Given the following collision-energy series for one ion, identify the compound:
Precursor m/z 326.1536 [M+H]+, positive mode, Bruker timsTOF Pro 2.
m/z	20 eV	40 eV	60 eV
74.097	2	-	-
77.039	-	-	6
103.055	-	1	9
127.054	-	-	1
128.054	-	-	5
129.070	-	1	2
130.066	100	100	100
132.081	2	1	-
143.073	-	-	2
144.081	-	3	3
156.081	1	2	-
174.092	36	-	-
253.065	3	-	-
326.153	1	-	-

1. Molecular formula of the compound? C15H23N3O3S
2. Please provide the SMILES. CC(C)N(C)S(=O)(=O)NC(CO)Cc1c[nH]c2ccccc12
